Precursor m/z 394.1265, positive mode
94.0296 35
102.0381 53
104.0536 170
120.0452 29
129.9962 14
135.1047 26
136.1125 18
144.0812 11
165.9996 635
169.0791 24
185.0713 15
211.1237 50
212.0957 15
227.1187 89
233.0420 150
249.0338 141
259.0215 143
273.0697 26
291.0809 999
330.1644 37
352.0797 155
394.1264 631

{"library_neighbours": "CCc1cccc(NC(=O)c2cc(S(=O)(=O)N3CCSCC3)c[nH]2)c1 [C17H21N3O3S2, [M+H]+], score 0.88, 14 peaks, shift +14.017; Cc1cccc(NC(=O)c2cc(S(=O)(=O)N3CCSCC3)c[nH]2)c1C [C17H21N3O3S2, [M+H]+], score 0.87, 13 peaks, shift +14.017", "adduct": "[M+H]+", "formula": "C18H23N3O3S2", "fragments": "352.0797 C15H18N3O3S2+, 291.0809 C14H15N2O3S+, 249.0338 C11H9N2O3S+, 165.9996 C4H8NO2S2+, 104.0536 C4H10NS+", "neutral_losses": "C3H6 (propene) to 352.0797", "groups": "amide; sulfonamide; thioether; benzene ring", "smiles": "CC(C)c1ccccc1NC(=O)c1cc(S(=O)(=O)N2CCSCC2)c[nH]1", "name": "N-[2-(propan-2-yl)phenyl]-4-(thiomorpholine-4-sulfonyl)-1H-pyrrole-2-carboxamide", "instrument": "Bruker timsTOF Pro 2", "collision_energy": "20 eV", "ccs": "202.1"}
